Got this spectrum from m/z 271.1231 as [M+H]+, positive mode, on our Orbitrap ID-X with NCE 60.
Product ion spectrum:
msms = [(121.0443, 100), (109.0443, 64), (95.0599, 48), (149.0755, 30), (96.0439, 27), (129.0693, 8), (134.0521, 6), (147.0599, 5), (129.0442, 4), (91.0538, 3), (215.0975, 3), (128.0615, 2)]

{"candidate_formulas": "C8H19FN4O3S (-1.4 ppm), C9H12F2N8 (+1.9 ppm), C16H15FN2O (-3.8 ppm); 13 CHNOPSFCl formulas within 5 ppm", "formula": "C16H15FN2O", "precursor_ion": "C16H16FN2O+", "fragments": "149.0755 C10H10F+, 147.0599 C10H8F+, 134.0521 C9H7F+, 129.0693 C10H9+, 121.0443 C8H6F+, 109.0443 C7H6F+, 96.0439 C5H6NO+, 95.0599 C5H7N2+", "diagnostic_ions": "109.0443 = fluorobenzyl", "groups": "amide, benzene ring, pyridine, aryl fluoride", "smiles": "c1cc(C2(C(=O)Nc3ccncc3)CCC2)ccc1F"}
